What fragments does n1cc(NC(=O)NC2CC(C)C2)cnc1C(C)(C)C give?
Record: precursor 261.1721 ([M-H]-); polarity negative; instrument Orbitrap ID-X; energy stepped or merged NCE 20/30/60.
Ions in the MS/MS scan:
INTENSE, 30-100%: 150.103 [C8H12N3-]. MODERATE, 5-30%: 109.028	135.080 [C7H9N3-]	261.171 [C14H21N4O-]. FAINT, 0-5%: 134.072 [C7H8N3-].
